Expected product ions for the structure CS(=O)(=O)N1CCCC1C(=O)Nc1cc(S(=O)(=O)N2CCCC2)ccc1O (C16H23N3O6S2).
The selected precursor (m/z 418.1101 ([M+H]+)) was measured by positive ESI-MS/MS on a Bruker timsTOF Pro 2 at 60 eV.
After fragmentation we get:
187.087  31 C11H11N2O+
177.065  21
150.040  68
148.043  999 C5H10NO2S+
135.032  103 C7H5NO2+
72.081  29 C4H10N+
70.066  887 C4H8N+
68.049  28 C4H6N+
Ion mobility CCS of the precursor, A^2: 187.7
